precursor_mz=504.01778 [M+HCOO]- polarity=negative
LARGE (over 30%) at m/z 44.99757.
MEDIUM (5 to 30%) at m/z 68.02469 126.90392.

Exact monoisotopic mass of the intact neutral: 459.0192. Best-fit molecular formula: C18H14IN5O2. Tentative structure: COc1cc(C=Nn2cnnc2)cc(I)c1OCc1ccccc1C#N. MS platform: Orbitrap ID-X. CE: NCE 60%.
